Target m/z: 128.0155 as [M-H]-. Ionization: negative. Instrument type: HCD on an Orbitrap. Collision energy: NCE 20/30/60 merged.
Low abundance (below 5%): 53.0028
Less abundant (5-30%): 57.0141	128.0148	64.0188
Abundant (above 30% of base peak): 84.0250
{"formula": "C5H4FNO2", "fragments": "84.0250 C4H3FN-, 64.0188 C4H2N-", "groups": "carboxylic acid, aryl fluoride", "smiles": "O=C(O)c1cc(F)c[nH]1"}
